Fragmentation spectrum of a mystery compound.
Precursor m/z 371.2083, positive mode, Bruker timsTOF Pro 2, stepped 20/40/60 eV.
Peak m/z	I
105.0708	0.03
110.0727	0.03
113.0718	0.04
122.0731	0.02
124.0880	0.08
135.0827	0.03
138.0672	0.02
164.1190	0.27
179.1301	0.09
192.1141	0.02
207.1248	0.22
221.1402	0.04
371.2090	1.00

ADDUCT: [M+H]+
FORMULA: C20H26N4O3
SMILES: Cc1cc(N2CCCC(NC(=O)COc3ccc(C)c(C)c3)C2=O)n(C)n1
